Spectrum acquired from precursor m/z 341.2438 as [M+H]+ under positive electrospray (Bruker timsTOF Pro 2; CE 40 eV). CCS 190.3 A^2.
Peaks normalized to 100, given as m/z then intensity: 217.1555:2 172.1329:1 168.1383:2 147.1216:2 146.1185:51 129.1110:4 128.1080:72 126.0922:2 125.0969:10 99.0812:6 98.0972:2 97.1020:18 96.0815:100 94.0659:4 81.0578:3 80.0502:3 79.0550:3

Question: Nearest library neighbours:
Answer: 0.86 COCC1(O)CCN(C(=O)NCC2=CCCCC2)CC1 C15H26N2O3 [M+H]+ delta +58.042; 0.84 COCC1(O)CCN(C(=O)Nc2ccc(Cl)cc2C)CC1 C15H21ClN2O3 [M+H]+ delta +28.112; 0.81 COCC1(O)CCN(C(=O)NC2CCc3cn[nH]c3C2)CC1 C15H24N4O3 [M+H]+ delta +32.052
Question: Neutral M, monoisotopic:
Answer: 340.2362
Question: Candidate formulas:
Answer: C18H32N2O4 (+0.9 ppm), C13H33ClN6O2 (+3.4 ppm), C19H33FN2S (+4.9 ppm), C16H29FN6O (-6.4 ppm); 19 CHNOPSFCl formulas within 10 ppm
Question: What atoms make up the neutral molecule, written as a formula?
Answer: C18H32N2O4
Question: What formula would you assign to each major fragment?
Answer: 146.1185 C7H16NO2+; 128.1080 C7H14NO+; 96.0815 C6H10N+
Question: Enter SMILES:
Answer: COCC1(O)CCN(C(=O)C(C)NC(=O)CC2CCCCC2)CC1
